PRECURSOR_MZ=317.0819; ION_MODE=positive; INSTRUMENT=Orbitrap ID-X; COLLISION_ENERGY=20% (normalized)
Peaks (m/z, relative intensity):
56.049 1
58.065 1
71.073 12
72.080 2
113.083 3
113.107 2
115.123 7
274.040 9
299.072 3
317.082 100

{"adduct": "[M+H]+", "formula": "C14H18Cl2N2O2", "fragments": "274.040 C12H14Cl2NO2+; 115.123 C6H15N2+; 113.083 C6H11NO+; 71.073 C4H9N+", "smiles": "CCN1CCN(C(=O)COc2ccc(Cl)cc2Cl)CC1"}
